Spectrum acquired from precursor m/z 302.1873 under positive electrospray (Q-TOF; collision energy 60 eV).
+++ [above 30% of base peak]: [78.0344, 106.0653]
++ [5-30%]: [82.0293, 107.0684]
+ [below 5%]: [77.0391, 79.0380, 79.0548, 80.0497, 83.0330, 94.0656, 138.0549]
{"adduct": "[M+H]+", "fragments": "106.0653 C7H8N+; 82.0293 C4H4NO+; 78.0344 C5H4N+; 77.0391 C6H5+", "formula": "C17H23N3O2", "smiles": "c1(C)noc(CC)c1C(=O)N(CCC)CCc1ccccn1", "name": "5-ethyl-3-methyl-N-propyl-N-[2-(pyridin-2-yl)ethyl]-1,2-oxazole-4-carboxamide"}
